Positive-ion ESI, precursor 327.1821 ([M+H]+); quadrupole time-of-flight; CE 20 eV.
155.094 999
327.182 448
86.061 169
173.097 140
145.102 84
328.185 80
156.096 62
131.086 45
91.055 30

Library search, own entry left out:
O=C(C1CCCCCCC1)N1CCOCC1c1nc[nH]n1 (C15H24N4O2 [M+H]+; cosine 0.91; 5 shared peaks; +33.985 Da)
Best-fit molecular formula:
C18H22N4O2
Top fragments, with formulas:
173.097 C12H13O+; 155.094 C6H11N4O+; 145.102 C11H13+; 131.086 C10H11+; 91.055 C7H7+; 86.061 C4H8NO+
Total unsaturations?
10
Molecular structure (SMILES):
O=C(CC1CC1Cc1ccccc1)N1CCOCC1c1nc[nH]n1
